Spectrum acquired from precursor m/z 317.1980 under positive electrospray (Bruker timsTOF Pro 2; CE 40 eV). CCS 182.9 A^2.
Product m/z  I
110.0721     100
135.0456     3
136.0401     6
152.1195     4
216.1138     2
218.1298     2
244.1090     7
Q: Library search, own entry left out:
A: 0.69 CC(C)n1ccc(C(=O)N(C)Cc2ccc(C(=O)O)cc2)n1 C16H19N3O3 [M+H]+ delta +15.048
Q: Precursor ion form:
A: [M+H]+
Q: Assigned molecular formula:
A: C17H24N4O2
Q: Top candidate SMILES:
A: Cc1ccc(OCc2nnc(C)n2C)c(C(=O)NCC(C)C)c1
Q: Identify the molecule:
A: 2-[(4,5-dimethyl-4H-1,2,4-triazol-3-yl)methoxy]-5-methyl-N-(2-methylpropyl)benzamide
